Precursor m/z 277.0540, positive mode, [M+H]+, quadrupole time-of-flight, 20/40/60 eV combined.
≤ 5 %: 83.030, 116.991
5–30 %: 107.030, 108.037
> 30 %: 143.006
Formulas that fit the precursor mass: C14H10ClFN2O (+0.6 ppm), C9H15F3O2S2 (+0.6 ppm), C16H14Cl2 (-1.9 ppm); 47 CHNOPSFCl formulas within 10 ppm. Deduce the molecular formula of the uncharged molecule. C14H10ClFN2O. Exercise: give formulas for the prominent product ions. 143.006 C7H5ClF+, 108.037 C7H5F+, 107.030 C7H4F+. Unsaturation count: 10. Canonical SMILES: Cc1ccn(Cc2ccc(F)cc2Cl)c(=O)c1C#N.
